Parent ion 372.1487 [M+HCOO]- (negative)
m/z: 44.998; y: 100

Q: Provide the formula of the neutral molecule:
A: C16H25NO4S
Q: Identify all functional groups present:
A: alcohol, sulfonamide, benzene ring
Q: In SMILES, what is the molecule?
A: O=S(=O)(c1ccc(C2CCCCC2)cc1)N(CCO)CCO
Q: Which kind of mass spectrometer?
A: Orbitrap ID-X
Q: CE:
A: NCE 20%
